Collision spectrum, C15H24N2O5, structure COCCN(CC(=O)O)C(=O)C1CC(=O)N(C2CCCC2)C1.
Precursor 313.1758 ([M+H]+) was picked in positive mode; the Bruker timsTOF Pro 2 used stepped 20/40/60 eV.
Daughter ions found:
m/e = 98.0971,134.0819,156.0663,213.0879,216.0873,245.1136,281.1504,313.1762
RelativeIntensity = 70,23,42,30,100,22,15,68
